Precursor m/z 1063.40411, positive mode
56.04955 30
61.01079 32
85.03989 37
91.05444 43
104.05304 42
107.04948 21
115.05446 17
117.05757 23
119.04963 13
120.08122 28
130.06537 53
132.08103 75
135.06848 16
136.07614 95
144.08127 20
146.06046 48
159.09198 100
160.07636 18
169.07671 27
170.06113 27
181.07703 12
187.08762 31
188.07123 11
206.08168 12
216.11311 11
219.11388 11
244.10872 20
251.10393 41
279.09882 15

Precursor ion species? [M+H]+. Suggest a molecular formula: C49H62N10O13S2. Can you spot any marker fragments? 159.09198 = tryptophan immonium; 136.07614 = tyrosine immonium; 130.06537 = indolylmethyl (quinolinium); 120.08122 = phenylalanine immonium. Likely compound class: Organic acids and derivatives > Carboxylic acids and derivatives > Amino acids, peptides, and analogues. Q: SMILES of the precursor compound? c12ccccc1[nH]cc2CC(NC(=O)CNC(=O)C(CCSC)NC(=O)C(Cc1ccc(O)cc1)NC(=O)C(N)CC(=O)O)C(=O)NC(CCSC)C(=O)NC(CC(=O)O)C(=O)NC(Cc1ccccc1)C(N)=O. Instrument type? Orbitrap ID-X, MSn scans merged into one pseudo-MS2. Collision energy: merged NCE 15/20/30/40/60.
